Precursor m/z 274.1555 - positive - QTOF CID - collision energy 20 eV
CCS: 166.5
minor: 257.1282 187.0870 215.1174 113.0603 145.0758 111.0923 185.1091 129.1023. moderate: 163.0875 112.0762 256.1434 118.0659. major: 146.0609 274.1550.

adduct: [M+H]+
formula: C15H19N3O2
fragments: 256.1434 C15H18N3O+; 163.0875 C9H11N2O+; 146.0609 C9H8NO+; 118.0659 C8H8N+; 112.0762 C6H10NO+
smiles: N(C(=O)c1cccnc1C1CC1)C1CCC(=O)NC1C
